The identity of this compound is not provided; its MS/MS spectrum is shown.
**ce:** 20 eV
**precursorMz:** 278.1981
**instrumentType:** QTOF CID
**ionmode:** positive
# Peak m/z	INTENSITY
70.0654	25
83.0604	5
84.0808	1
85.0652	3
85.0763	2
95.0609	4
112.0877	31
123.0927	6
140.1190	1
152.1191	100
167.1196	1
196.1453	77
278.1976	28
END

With [M+H]+ as the ion type, we get M = 278.1981 - 1.0073 = 277.1908.
At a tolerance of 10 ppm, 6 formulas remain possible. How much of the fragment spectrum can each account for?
C14H23N5O +2.0 ppm, 100%
C11H24FN5O2 -2.1 ppm, 27%
C12H28N3O2P -3.9 ppm, 27%
C13H27NO5 +6.9 ppm, 24%
Best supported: C14H23N5O, mass error +2.0 ppm, RDBE 6.
Product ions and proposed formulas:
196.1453 C10H18N3O+, loss of C4H6N2
152.1191 C8H14N3+, loss of C6H10N2O
123.0927 C7H11N2+, loss of C7H13N3O
112.0877 C5H10N3+, loss of C9H14N2O
95.0609 C5H7N2+, loss of C9H17N3O
83.0604 C4H7N2+, loss of C10H17N3O
70.0654 C4H8N+, loss of C10H16N4O
Structure: CCCCc1nc(CNC(C)Cn2cc(C)cn2)no1 (C14H23N5O).
